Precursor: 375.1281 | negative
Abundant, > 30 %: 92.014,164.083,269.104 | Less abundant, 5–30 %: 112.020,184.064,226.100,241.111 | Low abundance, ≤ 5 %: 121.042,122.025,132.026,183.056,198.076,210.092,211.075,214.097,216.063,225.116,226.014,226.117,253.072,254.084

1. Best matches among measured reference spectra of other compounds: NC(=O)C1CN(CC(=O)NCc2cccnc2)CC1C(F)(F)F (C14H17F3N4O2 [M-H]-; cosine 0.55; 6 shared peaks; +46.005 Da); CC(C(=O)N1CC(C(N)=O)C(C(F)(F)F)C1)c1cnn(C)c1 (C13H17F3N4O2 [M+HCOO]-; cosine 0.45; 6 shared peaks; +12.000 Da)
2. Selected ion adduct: [M+HCOO]-
3. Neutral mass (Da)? 330.1304
4. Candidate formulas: C13H28Cl2N2OS (-0.1 ppm), C14H17F3N4O2 (-1.4 ppm), C11H18F4N4O3 (-4.9 ppm), C12H23FO9 (-8.2 ppm); 58 CHNOPSFCl formulas within 10 ppm
5. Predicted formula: C14H17F3N4O2
6. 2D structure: CN(C)c1ccc(C(=O)N2CC(C(N)=O)C(C(F)(F)F)C2)cn1
7. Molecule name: (3S,4S)-1-[6-(dimethylamino)pyridine-3-carbonyl]-4-(trifluoromethyl)pyrrolidine-3-carboxamide
8. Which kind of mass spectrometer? Bruker timsTOF Pro 2
9. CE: 40 eV
10. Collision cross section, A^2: 182.6
